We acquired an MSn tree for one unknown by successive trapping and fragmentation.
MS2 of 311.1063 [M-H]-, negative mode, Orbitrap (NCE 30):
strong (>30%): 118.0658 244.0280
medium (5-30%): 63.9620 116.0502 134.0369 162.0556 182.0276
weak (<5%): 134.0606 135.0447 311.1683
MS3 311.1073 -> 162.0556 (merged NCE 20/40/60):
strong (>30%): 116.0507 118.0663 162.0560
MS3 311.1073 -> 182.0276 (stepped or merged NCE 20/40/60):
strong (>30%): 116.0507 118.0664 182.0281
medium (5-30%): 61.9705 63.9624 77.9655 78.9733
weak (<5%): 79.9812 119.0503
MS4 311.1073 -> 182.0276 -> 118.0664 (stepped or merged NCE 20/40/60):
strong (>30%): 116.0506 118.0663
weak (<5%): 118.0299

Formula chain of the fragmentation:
C14H19N2O4S- -(C5H11NO2S)-> C9H8NO2-
C14H19N2O4S- -(C6H11NO2)-> C8H8NO2S- -(O2S)-> C8H8N-
- Give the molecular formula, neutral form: C14H20N2O4S
- Write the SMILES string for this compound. O=C(O)c1cccc(CCNS(=O)(=O)N2CCCCC2)c1
